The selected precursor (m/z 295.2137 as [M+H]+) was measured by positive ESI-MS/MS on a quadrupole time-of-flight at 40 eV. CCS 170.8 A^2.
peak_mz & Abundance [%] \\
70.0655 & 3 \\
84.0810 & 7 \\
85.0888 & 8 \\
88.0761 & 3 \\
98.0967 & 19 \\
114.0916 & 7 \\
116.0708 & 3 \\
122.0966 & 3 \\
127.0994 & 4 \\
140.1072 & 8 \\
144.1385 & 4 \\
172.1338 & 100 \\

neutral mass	294.2056
precursor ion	C15H27N4O2+
fragments	172.1338 C9H18NO2+; 144.1385 C8H18NO+; 140.1072 C8H14NO+; 122.0966 C8H12N+; 114.0916 C6H12NO+; 98.0967 C6H12N+; 85.0888 C5H11N+; 84.0810 C5H10N+
formula	C15H26N4O2
smiles	COCC1CN(Cc2nnc3n2CCCC3)CC(C)(C)O1
